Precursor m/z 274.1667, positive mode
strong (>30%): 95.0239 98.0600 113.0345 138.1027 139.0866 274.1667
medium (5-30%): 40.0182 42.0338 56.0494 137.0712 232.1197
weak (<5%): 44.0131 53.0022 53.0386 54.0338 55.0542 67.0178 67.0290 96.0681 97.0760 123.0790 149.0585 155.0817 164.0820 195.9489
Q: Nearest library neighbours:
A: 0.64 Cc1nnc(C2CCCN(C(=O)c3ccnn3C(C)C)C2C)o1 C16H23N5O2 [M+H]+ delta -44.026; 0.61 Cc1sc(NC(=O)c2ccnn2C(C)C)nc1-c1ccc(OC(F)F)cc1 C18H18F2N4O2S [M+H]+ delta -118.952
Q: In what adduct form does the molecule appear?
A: [M+H]+
Q: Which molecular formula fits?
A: C14H19N5O
Q: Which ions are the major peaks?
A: 139.0866 C7H11N2O+, 138.1027 C7H12N3+, 95.0239 C4H3N2O+
Q: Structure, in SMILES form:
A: CCc1cc(NC(=O)c2ccnn2C(C)C)nc(C)n1
Q: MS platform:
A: Orbitrap ID-X, MSn scans merged into one pseudo-MS2
Q: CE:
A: stepped or merged NCE 20/30/40/45/60
